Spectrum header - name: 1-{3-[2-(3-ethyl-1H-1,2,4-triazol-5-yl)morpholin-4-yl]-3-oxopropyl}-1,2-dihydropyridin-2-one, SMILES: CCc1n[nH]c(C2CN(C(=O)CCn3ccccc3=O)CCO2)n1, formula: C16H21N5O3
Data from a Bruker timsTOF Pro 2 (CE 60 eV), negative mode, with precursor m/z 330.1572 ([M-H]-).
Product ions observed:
INTENSE [30-100%]: 94.031
MODERATE [5-30%]: 71.013 94.038 109.063 110.072
FAINT [0-5%]: 181.112
CCS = 177.4
